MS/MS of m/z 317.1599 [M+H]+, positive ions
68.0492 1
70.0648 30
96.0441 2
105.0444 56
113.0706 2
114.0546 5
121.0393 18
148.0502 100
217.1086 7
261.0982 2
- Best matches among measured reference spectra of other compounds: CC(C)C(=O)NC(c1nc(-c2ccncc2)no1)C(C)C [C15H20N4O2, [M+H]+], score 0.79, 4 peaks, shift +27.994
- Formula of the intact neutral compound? C16H20N4O3
- Neutral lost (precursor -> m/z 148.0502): C9H15NO2
- Any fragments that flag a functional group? 70.0648 = pyrrolinium (proline/pyrrolidine immonium)
- Functional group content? carbamate, pyridine, pyrrolidine
- Can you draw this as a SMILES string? CC(C)(C)OC(=O)N1CCCC1c1nc(-c2ccncc2)no1
- Instrument: Orbitrap ID-X
- CE: 60% (normalized)
